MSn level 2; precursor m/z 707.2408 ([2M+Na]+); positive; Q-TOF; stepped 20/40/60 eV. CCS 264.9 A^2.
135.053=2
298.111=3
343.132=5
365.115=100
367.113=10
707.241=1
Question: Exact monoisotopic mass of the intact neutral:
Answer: 342.1249
Question: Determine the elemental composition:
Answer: C15H22N2O5S
Question: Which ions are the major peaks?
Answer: 298.111 C14H20NO4S+
Question: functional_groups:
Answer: amide, methoxy, sulfonamide, benzene ring, pyrrolidine
Question: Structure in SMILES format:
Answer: COCc1cccc(S(=O)(=O)N2CCCC2(COC)C(N)=O)c1
